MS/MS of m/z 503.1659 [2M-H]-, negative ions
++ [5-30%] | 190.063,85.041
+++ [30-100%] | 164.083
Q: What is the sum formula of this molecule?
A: C10H12N4O4
Q: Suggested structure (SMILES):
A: C(=O)(NCCNC(N)=O)c1cccc(C(=O)O)n1
Q: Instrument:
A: Bruker timsTOF Pro 2
Q: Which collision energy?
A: 60 eV
Q: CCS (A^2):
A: 209.9
